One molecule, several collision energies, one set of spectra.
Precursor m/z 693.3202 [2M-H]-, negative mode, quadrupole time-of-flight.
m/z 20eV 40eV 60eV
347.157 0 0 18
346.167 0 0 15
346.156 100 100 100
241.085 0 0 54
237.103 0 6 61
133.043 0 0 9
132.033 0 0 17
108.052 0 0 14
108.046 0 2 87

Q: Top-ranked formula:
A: C21H21N3O2
Q: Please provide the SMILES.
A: Cc1ccccc1CNc1ccccc1NC(=O)c1c[nH]c(=O)cc1C
